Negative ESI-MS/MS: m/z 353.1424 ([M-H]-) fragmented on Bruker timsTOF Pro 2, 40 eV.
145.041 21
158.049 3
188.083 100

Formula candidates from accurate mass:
C19H19FN4O2 (+1.3 ppm), C9H20F2N10OS (-3.8 ppm), C14H17F3N8 (-8.9 ppm); 66 CHNOPSFCl formulas within 10 ppm
What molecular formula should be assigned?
C19H19FN4O2
Key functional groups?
urea; benzene ring; pyrimidine; aryl fluoride
Give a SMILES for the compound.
CN(Cc1nc2ccccc2c(=O)[nH]1)C(=O)NCCc1ccccc1F
